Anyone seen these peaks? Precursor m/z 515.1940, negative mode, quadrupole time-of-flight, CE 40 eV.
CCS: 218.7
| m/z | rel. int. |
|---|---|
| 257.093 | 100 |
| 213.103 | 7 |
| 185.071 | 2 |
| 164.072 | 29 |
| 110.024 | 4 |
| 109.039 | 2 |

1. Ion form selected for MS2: [2M-H]-
2. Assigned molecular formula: C14H14N2O3
3. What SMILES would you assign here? O=C(O)CCc1ccc(NC(=O)c2ccc[nH]2)cc1
